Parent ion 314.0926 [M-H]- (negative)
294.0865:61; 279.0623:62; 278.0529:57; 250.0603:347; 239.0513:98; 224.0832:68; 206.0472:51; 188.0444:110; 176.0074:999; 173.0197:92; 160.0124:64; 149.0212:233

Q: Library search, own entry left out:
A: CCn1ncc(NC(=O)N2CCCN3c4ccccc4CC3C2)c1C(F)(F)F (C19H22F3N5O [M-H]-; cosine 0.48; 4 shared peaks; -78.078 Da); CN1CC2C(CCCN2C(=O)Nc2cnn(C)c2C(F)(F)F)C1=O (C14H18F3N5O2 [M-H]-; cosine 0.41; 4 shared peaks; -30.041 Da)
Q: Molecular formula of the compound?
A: C14H13F4N3O
Q: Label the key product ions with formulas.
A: 250.0603 C12H7F3N3-; 188.0444 C7H5F3N3-; 176.0074 C5HF3N3O-
Q: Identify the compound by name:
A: 3-(2-fluorophenyl)-N-[1-methyl-5-(trifluoromethyl)-1H-pyrazol-4-yl]propanamide
Q: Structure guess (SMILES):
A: FC(F)(F)c1c(NC(=O)CCc2ccccc2F)cnn1C
Q: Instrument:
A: Bruker timsTOF Pro 2
Q: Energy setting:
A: 40 eV
Q: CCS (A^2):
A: 167.0
